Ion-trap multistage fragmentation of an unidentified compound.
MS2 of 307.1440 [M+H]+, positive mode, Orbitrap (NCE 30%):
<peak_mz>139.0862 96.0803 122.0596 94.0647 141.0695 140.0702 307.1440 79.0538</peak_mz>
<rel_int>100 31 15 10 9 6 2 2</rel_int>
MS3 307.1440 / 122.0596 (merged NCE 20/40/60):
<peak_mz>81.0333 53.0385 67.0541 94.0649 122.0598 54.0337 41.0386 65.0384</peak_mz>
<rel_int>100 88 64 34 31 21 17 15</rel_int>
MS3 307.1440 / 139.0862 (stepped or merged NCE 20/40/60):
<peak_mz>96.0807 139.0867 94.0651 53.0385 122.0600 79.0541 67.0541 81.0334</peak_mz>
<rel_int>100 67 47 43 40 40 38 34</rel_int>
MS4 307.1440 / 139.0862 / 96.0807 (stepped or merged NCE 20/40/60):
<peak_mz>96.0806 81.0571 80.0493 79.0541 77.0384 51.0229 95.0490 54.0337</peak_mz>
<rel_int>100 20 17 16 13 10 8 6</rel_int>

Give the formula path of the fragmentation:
C19H19N2O2+, minus C12H11NO gives C7H8NO+
C19H19N2O2+, minus C12H8O gives C7H11N2O+, minus CHNO gives C6H10N+
Molecular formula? C19H18N2O2
Give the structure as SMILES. O=C(Cc1cccc2ccccc12)Nc1onc2c1CCCC2
